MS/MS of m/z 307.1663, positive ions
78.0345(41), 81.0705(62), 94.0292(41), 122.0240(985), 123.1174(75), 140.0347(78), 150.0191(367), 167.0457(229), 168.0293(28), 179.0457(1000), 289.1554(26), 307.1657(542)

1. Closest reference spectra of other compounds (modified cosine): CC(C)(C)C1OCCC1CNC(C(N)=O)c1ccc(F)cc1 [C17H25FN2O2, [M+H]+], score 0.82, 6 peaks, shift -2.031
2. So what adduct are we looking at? [M+H]+
3. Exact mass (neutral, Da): 306.1580
4. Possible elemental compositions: C13H23FN2O5 (-0.2 ppm), C14H27O5P (-1.9 ppm), C16H22N2O4 (+3.5 ppm), C7H21F3N8S (+9.2 ppm), C21H22O2 (-9.7 ppm); 26 CHNOPSFCl formulas within 10 ppm
5. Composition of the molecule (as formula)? C16H22N2O4
6. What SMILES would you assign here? CC(C)(CNC(=O)c1ccc(C(=O)O)cn1)C1CCCCO1
7. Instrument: Bruker timsTOF Pro 2
8. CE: 20/40/60 eV combined
9. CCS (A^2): 172.7
